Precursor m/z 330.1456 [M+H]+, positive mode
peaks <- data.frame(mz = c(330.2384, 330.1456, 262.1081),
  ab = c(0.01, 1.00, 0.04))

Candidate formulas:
C10H19N9O2S (+0.2 ppm), C10H16F5N7 (-1.2 ppm), C9H21ClFN7O3 (+1.5 ppm), C18H15N7 (-1.7 ppm); 22 CHNOPSFCl formulas within 5 ppm
Anyone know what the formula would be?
C18H15N7
Formula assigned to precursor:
C18H16N7+
Assigned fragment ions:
262.1081 C15H12N5+
Elucidated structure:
c1ccc(Nc2nc(Nc3ccccc3)nc(-n3cccn3)n2)cc1
Instrument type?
Orbitrap ID-X
CE:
20% (normalized)
